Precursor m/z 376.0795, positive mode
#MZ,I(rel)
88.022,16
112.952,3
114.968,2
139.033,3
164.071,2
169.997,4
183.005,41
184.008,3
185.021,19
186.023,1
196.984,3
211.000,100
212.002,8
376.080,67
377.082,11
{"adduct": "[M+H]+", "neutral_mass": "375.0711", "formula": "C17H17N3O3S2", "rdbe": "11", "name": "N-(3,4-dihydro-2H-1,5-benzodioxepin-7-yl)-2-(dimethylamino)thieno[2,3-d][1,3]thiazole-5-carboxamide", "smiles": "CN(C)c1nc2sc(C(=O)Nc3ccc4c(c3)OCCCO4)cc2s1", "instrument": "Bruker timsTOF Pro 2", "collision_energy": "20/40/60 eV combined", "ccs": "193.0"}
